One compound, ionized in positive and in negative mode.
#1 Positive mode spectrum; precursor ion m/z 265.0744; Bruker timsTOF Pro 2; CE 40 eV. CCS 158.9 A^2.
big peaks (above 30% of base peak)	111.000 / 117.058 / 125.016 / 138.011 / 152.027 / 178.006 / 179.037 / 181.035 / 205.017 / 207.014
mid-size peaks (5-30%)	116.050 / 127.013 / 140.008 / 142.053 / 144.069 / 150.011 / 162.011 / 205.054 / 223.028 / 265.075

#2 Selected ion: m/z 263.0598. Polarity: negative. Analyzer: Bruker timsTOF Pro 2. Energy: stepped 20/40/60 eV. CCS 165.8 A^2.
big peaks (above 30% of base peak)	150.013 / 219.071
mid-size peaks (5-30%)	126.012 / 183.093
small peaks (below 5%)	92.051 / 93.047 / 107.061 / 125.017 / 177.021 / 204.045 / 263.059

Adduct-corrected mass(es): 264.0671 from 265.0744 as [M+H]+, 264.0671 from 263.0598 as [M-H]-.
{"formula": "C13H13ClN2O2", "fragments": "from the [M-H]- precursor, 219.071 C12H12ClN2-; 204.045 C11H9ClN2-; 183.093 C12H11N2-", "smiles": "CC(C)c1c(C(=O)O)cnn1-c1ccc(Cl)cc1"}
